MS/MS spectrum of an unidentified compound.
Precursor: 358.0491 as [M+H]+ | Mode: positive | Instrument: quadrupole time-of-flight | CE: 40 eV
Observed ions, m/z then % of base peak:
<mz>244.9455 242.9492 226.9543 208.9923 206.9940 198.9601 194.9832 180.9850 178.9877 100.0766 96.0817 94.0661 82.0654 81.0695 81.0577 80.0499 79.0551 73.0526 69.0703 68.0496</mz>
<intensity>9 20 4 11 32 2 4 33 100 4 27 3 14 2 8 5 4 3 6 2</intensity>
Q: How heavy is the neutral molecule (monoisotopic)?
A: 357.0413
Q: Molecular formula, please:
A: C13H15ClF3NO3S
Q: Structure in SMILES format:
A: CC1CN(S(=O)(=O)c2ccc(C(F)(F)F)cc2Cl)CC1CO
